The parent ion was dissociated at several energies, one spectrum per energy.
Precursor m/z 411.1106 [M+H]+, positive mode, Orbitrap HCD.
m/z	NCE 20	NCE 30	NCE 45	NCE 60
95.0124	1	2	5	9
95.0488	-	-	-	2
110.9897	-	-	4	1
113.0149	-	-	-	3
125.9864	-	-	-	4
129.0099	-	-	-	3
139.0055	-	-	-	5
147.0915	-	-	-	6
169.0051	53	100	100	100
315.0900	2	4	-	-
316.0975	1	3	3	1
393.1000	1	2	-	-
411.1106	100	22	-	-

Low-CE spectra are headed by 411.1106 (C22H20ClN2O4+); high-CE spectra are headed by 169.0051 (C8H6ClO2+).
Fragments	169.0051 C8H6ClO2+
Formula	C22H19ClN2O4
Smiles	COc1ccc(Cl)cc1C(=O)Nc1ccc2c(c1)CCCN2C(=O)c1ccco1
